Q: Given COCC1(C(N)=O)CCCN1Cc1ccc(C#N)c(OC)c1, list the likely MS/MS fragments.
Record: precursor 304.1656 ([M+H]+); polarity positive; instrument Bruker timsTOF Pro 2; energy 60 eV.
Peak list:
    65.039:0.04 = C5H5+
    76.031:0.05 = C6H4+
    77.039:0.47 = C6H5+
    80.049:0.03 = C5H6N+
    82.065:0.04 = C5H8N+
    89.039:0.73 = C7H5+
    91.054:0.39 = C7H7+
    103.042:0.26 = C7H5N+
    105.034:0.16 = C7H5O+
    116.050:0.57 = C8H6N+
    118.042:0.03
    118.065:0.23 = C8H8N+
    119.049:0.10 = C8H7O+
    130.029:0.08 = C8H4NO+
    131.037:0.11 = C8H5NO+
    146.061:1.00 = C9H8NO+
